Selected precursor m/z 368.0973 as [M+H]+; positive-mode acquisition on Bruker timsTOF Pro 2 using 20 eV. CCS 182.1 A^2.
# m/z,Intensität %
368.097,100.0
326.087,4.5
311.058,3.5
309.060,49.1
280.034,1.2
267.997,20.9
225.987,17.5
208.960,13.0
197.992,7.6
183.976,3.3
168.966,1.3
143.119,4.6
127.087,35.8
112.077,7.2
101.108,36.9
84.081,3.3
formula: C16H22BrN3O2
smiles: CC(=O)NC(CC(=O)N1CCC(CN)C1)c1ccc(Br)cc1
